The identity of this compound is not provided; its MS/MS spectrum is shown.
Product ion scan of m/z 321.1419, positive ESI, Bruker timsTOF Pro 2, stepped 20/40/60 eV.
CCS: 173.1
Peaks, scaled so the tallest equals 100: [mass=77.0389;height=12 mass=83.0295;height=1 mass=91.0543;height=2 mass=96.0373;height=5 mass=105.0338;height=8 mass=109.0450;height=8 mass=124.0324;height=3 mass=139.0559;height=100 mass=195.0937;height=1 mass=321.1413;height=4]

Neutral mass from [M+H]+: 321.1419 - 1.0073 = 320.1346 Da.
Mass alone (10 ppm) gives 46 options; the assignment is C17H18F2N2O2, error +3.1 ppm, RDBE 9.
Explaining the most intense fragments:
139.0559 C8H8FO+, loss of C9H11FN2O
109.0450 C7H6F+, loss of C10H13FN2O2; fluorobenzyl
105.0338 C7H5O+, loss of C10H14F2N2O
96.0373 C6H5F+, loss of C11H14FN2O2
77.0389 C6H5+, loss of C11H14F2N2O2; phenyl
Fragment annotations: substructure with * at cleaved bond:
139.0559 *Cc1ccc(OC)c(F)c1
109.0450 *Cc1ccc(F)cc1
105.0338 *c1ccc(OC)c(*)c1
96.0373 *c1ccc(F)cc1
Pretty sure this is COc1ccc(CN(C)C(=O)NCc2ccc(F)cc2)cc1F - formula checks out as C17H18F2N2O2.
